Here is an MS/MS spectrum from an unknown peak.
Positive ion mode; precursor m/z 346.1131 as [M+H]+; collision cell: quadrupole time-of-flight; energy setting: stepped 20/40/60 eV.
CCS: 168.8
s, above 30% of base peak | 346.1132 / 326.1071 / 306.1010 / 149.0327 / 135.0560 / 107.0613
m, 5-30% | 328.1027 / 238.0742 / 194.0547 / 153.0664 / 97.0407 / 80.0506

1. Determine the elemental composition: C13H14F3N5O3
2. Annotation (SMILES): O=C(Cn1ccc(C(F)(F)F)n1)NC1COCC1Oc1cn[nH]c1
3. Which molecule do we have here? N-[(3S,4S)-4-(1H-pyrazol-4-yloxy)oxolan-3-yl]-2-[3-(trifluoromethyl)-1H-pyrazol-1-yl]acetamide
